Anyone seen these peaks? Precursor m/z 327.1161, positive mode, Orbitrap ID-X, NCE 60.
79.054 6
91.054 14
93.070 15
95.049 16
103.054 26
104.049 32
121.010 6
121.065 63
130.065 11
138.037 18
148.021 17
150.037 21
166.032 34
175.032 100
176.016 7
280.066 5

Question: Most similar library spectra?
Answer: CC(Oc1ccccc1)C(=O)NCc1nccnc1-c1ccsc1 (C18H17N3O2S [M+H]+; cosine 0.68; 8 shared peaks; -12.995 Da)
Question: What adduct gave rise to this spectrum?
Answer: [M+H]+
Question: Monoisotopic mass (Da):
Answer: 326.1089
Question: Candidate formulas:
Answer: C18H18N2O2S (-0.2 ppm), C17H20ClFO3 (+1.0 ppm), C15H22ClF3S (+1.7 ppm), C10H22N4O4S2 (+1.8 ppm); 31 CHNOPSFCl formulas within 5 ppm
Question: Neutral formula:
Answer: C18H18N2O2S
Question: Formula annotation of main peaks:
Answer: 175.032 C9H7N2S+; 121.065 C8H9O+; 103.054 C8H7+
Question: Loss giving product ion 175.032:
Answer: C9H12O2
Question: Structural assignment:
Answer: COCCc1ccc(Oc2ncnc3sc4c(c23)CCC4)cc1
